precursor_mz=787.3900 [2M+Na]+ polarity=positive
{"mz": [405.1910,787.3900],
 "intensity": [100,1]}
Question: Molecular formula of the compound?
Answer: C21H26N4O3
Question: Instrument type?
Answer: Bruker timsTOF Pro 2
Question: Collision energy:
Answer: 20 eV
Question: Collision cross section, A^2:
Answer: 264.3
